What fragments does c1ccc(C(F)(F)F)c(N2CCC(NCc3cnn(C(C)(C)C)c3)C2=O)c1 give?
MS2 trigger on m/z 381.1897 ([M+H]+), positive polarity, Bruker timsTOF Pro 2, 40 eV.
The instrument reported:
81.045 (100), 137.108 (10), 154.047 (8), 174.053 (55), 205.077 (8), 209.060 (2), 209.066 (4), 225.084 (19), 227.077 (3), 237.083 (5), 245.091 (26)
